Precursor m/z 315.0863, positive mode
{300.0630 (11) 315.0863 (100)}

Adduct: [M+H]+
Candidate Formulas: C17H14O6 (0.0 ppm), C11H15FN6S2 (+2.1 ppm), C10H20ClN2O5P (-2.6 ppm), C10H17ClF2N4OS (+3.4 ppm), C10H11F5N4O2 (-3.8 ppm); 36 CHNOPSFCl formulas within 5 ppm
Formula: C17H14O6
Fragments: 300.0630 C16H12O6+
Smiles: COc1ccc(-c2cc(=O)c3c(O)c(OC)c(O)cc3o2)cc1
Name: Pectolinarigenin
Main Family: Asteraceae
Instrument: Orbitrap ID-X
Collision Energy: NCE 20%
